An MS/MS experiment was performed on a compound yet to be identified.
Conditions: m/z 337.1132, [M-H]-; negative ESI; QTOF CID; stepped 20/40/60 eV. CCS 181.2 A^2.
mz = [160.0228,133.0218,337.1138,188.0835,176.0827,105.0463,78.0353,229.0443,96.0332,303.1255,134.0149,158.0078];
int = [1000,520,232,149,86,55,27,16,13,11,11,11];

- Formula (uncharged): C18H18N4OS
- Any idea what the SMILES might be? CC(NC(=O)NCc1ccncc1)c1nc(-c2ccccc2)cs1
